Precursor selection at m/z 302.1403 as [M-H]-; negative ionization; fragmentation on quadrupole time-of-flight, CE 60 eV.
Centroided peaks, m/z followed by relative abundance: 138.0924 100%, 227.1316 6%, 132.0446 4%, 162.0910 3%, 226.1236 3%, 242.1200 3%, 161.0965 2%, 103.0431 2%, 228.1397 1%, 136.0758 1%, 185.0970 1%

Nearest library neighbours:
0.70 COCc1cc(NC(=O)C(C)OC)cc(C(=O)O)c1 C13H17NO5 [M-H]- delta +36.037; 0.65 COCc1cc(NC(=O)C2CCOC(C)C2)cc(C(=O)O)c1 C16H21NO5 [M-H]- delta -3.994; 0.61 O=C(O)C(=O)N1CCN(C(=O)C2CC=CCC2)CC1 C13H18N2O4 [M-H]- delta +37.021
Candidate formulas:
C17H21NO4 (+1.7 ppm), C7H23Cl2N9 (+7.4 ppm), C15H20F3NO2 (+9.8 ppm); 23 CHNOPSFCl formulas within 10 ppm
So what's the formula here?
C17H21NO4
Exercise: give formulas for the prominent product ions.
138.0924 C8H12NO-; 132.0446 C8H6NO-
Best-matching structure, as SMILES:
c1c(COC)cc(C(=O)O)cc1NC(=O)C12CCC(CC1)C2
Name:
3-{bicyclo[2.2.1]heptane-1-amido}-5-(methoxymethyl)benzoic acid
